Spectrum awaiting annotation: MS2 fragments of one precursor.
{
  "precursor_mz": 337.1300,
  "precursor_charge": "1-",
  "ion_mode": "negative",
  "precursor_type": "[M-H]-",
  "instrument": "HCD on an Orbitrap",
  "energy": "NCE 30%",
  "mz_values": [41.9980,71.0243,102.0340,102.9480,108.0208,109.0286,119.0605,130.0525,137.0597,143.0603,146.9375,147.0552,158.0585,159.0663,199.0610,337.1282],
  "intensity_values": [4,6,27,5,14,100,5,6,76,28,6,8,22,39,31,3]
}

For [M-H]- the neutral molecule weighs 337.1300 + 1.0073 = 338.1373.
Against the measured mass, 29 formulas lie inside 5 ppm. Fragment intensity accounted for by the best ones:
C12H19N8O2P +1.2 ppm, 97%
C18H18N4O3 -1.8 ppm, 97%
C11H15FN10O2 +2.7 ppm, 97%
Rather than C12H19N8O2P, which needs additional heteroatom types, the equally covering C18H18N4O3 is selected (-1.8 ppm, RDBE 12).
Breaking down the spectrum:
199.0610 C10H7N4O-, loss of C8H10O2
159.0663 C8H7N4-, loss of C10H10O3
143.0603 C9H7N2-, loss of C9H10N2O3
109.0286 C6H5O2-, loss of C12H12N4O
102.0340 C7H4N-, loss of C11H13N3O3
Substructure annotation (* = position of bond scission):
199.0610 *CC(=O)NN=C1N=C(N)c2ccccc21
159.0663 *NN=C1N=C(N)c2ccccc21
109.0286 *Oc1ccccc1O*
Everything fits CCOc1ccccc1OCC(=O)NN=C1N=C(N)c2ccccc21, a C18H18N4O3 molecule.
